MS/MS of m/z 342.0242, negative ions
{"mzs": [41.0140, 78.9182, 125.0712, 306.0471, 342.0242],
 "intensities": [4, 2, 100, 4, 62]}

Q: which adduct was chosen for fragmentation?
[M-H]-
Exact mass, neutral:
343.0313
Formulas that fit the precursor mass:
C9H11F6NO4S (+0.5 ppm), C14H15Cl2N3OS (+0.5 ppm), C7H14ClF3N3O5P (+0.9 ppm), C8H10F5NO8 (-3.4 ppm); 55 CHNOPSFCl formulas within 5 ppm
Write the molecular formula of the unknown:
C14H15Cl2N3OS
Proposed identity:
N-[5-(2,4-dichlorobenzyl)-1,3,4-thiadiazol-2-yl]pentanamide
Any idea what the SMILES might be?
CCCCC(=O)Nc1nnc(Cc2ccc(Cl)cc2Cl)s1
MS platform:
Orbitrap ID-X
Collision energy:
NCE 20/45/60 merged
